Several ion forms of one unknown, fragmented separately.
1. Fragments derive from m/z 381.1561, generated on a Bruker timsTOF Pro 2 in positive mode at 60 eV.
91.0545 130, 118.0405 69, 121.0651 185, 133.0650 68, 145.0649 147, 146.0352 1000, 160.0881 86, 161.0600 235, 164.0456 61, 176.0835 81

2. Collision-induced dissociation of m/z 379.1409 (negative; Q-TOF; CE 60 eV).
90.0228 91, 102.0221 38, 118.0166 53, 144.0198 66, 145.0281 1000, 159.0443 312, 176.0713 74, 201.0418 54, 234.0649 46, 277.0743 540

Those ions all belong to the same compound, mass 380.1488 from 381.1561 as [M+H]+; 380.1482 from 379.1409 as [M-H]-.
Q: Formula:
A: C20H20N4O4
Q: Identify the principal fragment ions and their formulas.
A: from the [M-H]- precursor, 277.0743 C15H9N4O2-, 176.0713 C10H10NO2-, 159.0443 C10H7O2-, 145.0281 C9H5O2-, 144.0198 C7H2N3O-
Q: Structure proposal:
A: COc1ccc(OC)c(C2CCCN2C(=O)c2cc3c(=O)[nH]cnc3cn2)c1
